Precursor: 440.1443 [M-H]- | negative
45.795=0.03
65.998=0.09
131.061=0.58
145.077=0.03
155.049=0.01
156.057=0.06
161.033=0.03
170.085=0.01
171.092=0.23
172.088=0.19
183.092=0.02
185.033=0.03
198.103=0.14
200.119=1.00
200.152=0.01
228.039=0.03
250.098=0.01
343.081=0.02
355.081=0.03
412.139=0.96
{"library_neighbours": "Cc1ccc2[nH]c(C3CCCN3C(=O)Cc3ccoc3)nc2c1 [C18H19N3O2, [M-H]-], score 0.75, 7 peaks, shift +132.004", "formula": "C21H18F3N7O", "precursor_ion": "C21H17F3N7O-", "smiles": "Cc1ccc2nc(C3CCCN3C(=O)c3cn(-c4ccc(C(F)(F)F)cn4)nn3)[nH]c2c1", "instrument": "Orbitrap ID-X, MSn scans merged into one pseudo-MS2", "collision_energy": "stepped or merged NCE 15/20/40/60"}
